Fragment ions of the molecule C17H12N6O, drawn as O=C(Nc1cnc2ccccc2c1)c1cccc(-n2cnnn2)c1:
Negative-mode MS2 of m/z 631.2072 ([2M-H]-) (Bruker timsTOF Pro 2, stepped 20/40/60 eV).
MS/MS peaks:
116.037 3
117.045 20
287.094 60
288.090 9
315.100 100 C17H11N6O-
Collision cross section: 236.2
